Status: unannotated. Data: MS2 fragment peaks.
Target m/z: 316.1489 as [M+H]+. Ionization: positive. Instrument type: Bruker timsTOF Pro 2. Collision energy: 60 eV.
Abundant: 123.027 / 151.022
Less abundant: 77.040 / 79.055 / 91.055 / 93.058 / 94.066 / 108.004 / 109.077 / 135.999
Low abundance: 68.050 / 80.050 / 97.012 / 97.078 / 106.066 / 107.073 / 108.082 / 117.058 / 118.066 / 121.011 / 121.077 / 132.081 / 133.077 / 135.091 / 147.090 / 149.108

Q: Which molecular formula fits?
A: C17H21N3OS
Q: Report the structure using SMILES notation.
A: CSc1ccccc1C(=O)N1CCCC1c1c(C)n[nH]c1C
